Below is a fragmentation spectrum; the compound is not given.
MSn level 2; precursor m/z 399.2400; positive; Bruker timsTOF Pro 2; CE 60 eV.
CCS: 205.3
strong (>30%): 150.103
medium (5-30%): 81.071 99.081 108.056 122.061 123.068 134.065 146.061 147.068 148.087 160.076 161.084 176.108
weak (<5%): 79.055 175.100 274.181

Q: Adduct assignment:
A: [M+H]+
Q: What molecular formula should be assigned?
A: C22H30N4O3
Q: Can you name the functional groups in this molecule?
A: lactam, aniline nitrogen, benzene ring, pyrazole
Q: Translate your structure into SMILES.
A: Cc1ccc(NC2CCCN(c3cnn(C)c3)C2=O)cc1OCC1CCOCC1
Q: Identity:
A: 1-(1-methyl-1H-pyrazol-4-yl)-3-({4-methyl-3-[(oxan-4-yl)methoxy]phenyl}amino)piperidin-2-one
